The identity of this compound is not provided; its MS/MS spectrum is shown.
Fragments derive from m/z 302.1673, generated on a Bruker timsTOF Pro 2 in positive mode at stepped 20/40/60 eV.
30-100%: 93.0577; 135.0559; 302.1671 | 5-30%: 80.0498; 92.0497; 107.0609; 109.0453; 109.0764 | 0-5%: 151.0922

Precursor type [M+H]+; M(neutral) = 302.1673 - 1.0073 = 301.1600 Da.
20 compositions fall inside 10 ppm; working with C17H20FN3O (+3.3 ppm; RDBE 9).
Fragment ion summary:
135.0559 C7H7N2O+, loss of C10H14FN
109.0764 C6H9N2+, loss of C11H12FNO
109.0453 C7H6F+, loss of C10H15N3O; fluorobenzyl
107.0609 C6H7N2+, loss of C11H14FNO
93.0577 C6H7N+, loss of C11H14FN2O
92.0497 C6H6N+, loss of C11H15FN2O
80.0498 C5H6N+, loss of C12H15FN2O
The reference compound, CC(C)(CNC(=O)NCc1cccnc1)c1ccccc1F, has the formula C17H20FN3O.
